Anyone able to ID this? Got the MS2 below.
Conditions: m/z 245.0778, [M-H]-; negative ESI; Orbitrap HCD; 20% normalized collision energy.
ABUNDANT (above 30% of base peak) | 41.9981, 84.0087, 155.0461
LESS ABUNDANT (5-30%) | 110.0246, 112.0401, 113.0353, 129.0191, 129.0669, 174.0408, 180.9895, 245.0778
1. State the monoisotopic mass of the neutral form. 246.0852
2. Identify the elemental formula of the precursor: C9H13N2O6-
3. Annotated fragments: 174.0408 C6H8NO5-, 155.0461 C6H7N2O3-, 129.0669 C5H9N2O2-, 113.0353 C4H5N2O2-, 112.0401 C5H6NO2-, 110.0246 C5H4NO2-, 84.0087 C3H2NO2-, 41.9981 CNO-
4. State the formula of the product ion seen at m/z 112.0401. C5H6NO2-
5. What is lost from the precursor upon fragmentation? C5H8O4 (an anhydropentose) to 113.0353
6. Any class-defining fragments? 41.9981 = cyanate
7. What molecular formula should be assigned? C9H14N2O6
8. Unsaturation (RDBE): 4
9. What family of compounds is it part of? Carbohydrates and carbohydrate conjugates
10. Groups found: imide; alcohol; urea
11. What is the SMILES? O=C1NC(=O)CCN1C1OC(CO)C(O)C1O
12. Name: 5,6-Dihydrouridine
